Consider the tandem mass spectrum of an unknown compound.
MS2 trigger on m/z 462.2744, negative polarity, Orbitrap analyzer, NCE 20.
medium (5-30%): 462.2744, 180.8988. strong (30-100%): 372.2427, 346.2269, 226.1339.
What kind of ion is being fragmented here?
[M-H]-
Determine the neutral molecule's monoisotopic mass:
463.2835
If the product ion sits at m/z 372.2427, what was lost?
C3H6O3
Formula:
C28H37N3O3
DBE:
12
Ontology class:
Organoheterocyclic compounds / Benzimidazoles
Please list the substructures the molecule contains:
carboxylic acid; tertiary amine; benzene ring; piperidine; imidazole
Give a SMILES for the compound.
CCOCCn1c(C2CCN(CCc3ccc(C(C)(C)C(=O)O)cc3)CC2)nc2ccccc21
Best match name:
Bilastine
